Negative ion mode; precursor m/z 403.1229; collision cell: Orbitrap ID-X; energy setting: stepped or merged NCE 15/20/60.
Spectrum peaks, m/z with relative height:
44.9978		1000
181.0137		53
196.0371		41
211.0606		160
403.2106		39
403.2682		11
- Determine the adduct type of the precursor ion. [M+HCOO]-
- Elemental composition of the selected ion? C17H23O11-
- Which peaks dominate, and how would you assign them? 211.0606 C10H11O5-, 196.0371 C9H8O5-, 44.9978 CHO2-
- Annotation, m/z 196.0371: C9H8O5-
- Precursor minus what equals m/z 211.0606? C7H12O6
- Give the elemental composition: C16H22O9
- Can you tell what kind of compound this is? Carbohydrates and carbohydrate conjugates
- Natural-product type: Terpenoids; Monoterpenoids
- Present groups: ester, alcohol, methoxy, glycoside, benzene ring
- Structure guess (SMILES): COC(=O)c1cc(OC)c(OC2OC(C)C(O)C(O)C2O)c(OC)c1
- Give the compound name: 3,5-Dimethoxy-4-[(alpha-L-rhamnopyranosyl)oxy]benzoic acid methyl ester
- What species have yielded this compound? Fagraea gracilipes
